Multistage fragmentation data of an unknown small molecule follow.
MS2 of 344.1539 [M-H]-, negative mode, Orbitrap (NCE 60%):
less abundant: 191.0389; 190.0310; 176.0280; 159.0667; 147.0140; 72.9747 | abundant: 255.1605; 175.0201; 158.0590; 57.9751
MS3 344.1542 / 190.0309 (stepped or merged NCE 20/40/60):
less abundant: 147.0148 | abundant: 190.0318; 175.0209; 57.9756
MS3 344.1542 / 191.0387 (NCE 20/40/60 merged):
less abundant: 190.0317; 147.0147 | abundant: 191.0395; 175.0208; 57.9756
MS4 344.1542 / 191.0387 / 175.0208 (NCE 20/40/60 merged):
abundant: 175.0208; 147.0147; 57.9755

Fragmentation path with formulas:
C17H22N5OS-, minus C9H15NO gives C8H7N4S-, minus H2N gives C8H5N3S-
formula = C17H23N5OS
smiles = CC1CCCCC1NC(=O)CSc1nnc(-c2ccccc2)n1N
